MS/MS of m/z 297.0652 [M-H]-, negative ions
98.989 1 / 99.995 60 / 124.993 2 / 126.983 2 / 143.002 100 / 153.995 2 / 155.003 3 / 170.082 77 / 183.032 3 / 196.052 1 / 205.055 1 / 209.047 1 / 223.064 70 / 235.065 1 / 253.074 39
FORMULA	C13H15ClN2O4
FRAGMENTS	223.064 C11H12ClN2O-; 170.082 C8H12NO3-; 143.002 C5H4ClN2O-
SMILES	O=C(c1cc(Cl)c[nH]1)N1CC2COCCC2(C(=O)O)C1
INSTRUMENT	Bruker timsTOF Pro 2
COLLISION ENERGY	40 eV
CCS	164.6
